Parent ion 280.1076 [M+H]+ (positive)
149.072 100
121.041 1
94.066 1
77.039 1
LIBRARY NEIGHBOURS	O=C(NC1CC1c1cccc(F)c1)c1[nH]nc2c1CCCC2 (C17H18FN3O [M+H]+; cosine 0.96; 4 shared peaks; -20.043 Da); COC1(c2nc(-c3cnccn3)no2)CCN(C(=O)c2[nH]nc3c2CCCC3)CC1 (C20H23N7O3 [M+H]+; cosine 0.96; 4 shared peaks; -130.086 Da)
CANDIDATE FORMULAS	C8H14F5N3O2 (-1.1 ppm), C11H14ClN7 (+1.4 ppm), C11H13F4N3O (+3.0 ppm), C9H18N3O5P (+6.9 ppm); 26 CHNOPSFCl formulas within 10 ppm
FORMULA	C11H13F4N3O
PRECURSOR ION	C11H14F4N3O+
FRAGMENTS	149.072 C8H9N2O+
RDBE	5
SMILES	O=C(NCC(F)(F)C(F)F)c1[nH]nc2c1CCCC2
INSTRUMENT	Bruker timsTOF Pro 2
COLLISION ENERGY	40 eV
